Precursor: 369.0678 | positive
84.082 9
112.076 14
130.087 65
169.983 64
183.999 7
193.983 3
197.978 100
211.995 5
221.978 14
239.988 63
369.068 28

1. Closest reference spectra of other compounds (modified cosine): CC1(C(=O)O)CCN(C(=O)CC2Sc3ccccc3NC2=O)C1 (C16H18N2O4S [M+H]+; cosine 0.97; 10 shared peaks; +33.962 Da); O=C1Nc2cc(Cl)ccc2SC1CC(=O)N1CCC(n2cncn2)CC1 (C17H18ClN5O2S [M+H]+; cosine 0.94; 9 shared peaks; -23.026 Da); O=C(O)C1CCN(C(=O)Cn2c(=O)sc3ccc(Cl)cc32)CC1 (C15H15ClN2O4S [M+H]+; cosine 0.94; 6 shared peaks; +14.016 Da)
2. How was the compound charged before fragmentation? [M+H]+
3. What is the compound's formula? C16H17ClN2O4S
4. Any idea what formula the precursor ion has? C16H18ClN2O4S+
5. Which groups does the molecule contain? carboxylic acid; amide; lactam; thioether; benzene ring; piperidine; aryl chloride
6. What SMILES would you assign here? O=C(O)C1CCCN(C(=O)CC2Sc3ccc(Cl)cc3NC2=O)C1
7. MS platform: Bruker timsTOF Pro 2
8. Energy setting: 20/40/60 eV combined
9. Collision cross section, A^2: 181.6
